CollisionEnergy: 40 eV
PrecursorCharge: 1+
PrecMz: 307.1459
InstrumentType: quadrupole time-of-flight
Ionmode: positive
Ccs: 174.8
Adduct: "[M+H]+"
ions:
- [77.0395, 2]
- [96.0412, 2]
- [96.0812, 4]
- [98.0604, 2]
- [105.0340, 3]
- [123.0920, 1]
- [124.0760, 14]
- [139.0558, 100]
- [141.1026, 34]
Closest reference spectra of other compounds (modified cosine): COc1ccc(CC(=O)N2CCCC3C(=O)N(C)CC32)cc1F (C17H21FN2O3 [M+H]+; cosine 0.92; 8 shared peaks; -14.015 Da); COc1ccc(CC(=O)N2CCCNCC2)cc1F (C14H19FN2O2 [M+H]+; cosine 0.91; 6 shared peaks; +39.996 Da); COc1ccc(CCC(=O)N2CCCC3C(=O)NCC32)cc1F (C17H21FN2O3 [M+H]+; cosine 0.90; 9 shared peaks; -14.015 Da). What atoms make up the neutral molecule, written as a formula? C16H19FN2O3. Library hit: (4aR,7aS)-1-[2-(3-fluoro-4-methoxyphenyl)acetyl]-octahydro-1H-pyrrolo[3,4-b]pyridin-5-one. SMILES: COc1ccc(CC(=O)N2CCCC3C(=O)NCC32)cc1F.
